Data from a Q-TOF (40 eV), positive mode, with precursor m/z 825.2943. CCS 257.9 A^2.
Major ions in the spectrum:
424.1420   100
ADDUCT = [2M+Na]+
NEUTRAL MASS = 401.1522
FORMULA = C19H23N5O3S
RDBE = 11
